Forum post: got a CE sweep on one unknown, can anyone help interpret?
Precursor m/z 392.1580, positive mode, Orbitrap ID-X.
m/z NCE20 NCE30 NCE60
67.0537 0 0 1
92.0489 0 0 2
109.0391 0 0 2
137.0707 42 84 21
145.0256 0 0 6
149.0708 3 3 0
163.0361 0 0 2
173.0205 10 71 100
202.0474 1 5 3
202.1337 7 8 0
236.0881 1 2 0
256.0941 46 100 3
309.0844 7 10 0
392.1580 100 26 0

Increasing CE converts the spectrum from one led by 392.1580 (C20H21F3N3O2+) to one led by 173.0205 (C8H4F3O+).
Q: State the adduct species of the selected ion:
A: [M+H]+
Q: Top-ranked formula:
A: C20H20F3N3O2
Q: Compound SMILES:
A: O=C(c1cccc(C(F)(F)F)c1)N1CCC(n2nc(C3CC3)ccc2=O)CC1
